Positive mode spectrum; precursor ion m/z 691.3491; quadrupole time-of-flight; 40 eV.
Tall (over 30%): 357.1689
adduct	[2M+Na]+
formula	C20H22N4O
rdbe	12
